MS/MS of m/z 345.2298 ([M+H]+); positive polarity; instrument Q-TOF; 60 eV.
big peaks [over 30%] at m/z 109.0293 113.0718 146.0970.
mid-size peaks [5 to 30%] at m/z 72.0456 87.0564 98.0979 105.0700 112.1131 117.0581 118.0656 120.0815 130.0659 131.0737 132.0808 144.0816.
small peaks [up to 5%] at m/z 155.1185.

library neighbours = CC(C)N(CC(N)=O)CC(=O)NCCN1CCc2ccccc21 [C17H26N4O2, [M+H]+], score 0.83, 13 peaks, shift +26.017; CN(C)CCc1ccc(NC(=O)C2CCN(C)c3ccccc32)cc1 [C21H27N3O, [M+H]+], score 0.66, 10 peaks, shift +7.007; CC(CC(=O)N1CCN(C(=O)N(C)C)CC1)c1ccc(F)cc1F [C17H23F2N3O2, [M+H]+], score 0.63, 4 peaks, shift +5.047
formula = C19H28N4O2
name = 2-[(carbamoylmethyl)(cyclopentyl)amino]-N-[2-(2,3-dihydro-1H-indol-1-yl)ethyl]acetamide
smiles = NC(=O)CN(CC(=O)NCCN1CCc2ccccc21)C1CCCC1
